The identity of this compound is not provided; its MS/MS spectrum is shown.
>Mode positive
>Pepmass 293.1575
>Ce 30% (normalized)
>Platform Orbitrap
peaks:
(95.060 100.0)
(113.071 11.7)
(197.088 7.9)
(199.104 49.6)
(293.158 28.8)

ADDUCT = [M+H]+
NEUTRAL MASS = 292.1500
FRAGMENTS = 199.104 C10H13F2N2+; 197.088 C10H11F2N2+; 95.060 C5H7N2+
FORMULA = C15H18F2N4
GROUPS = tertiary amine, aniline nitrogen, benzene ring, piperazine, pyrazole, aryl fluoride
SMILES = Cc1cc(CN2CCN(c3cccc(F)c3F)CC2)n[nH]1
